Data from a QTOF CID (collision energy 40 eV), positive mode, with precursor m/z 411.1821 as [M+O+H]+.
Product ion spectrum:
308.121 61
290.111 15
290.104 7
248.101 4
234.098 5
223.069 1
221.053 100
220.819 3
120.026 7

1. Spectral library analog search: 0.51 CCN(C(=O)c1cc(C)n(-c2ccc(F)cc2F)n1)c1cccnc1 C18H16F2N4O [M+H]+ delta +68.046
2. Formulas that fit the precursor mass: C12H29F3N6OS2 (+0.7 ppm), C16H31ClN4O3S (-1.6 ppm), C25H30S2 (+2.6 ppm), C19H32F2O2S2 (-3.2 ppm), C19H24F2N4O3 (-4.4 ppm); 95 CHNOPSFCl formulas within 10 ppm
3. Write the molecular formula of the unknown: C19H24F2N4O3
4. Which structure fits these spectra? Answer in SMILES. c1c(C(=O)N(C)CC(O)CN2CCOCC2)nn(-c2c(F)cccc2F)c1C
